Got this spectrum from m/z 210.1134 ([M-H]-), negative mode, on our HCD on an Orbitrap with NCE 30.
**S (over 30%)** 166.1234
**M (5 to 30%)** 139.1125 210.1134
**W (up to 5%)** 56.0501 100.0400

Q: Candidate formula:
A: C11H17NO3
Q: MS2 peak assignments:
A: 166.1234 C10H16NO-, 139.1125 C9H15O-
Q: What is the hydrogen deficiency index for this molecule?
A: 4
Q: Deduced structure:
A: O=C(O)C1CN(C(=O)C2CCCCC2)C1
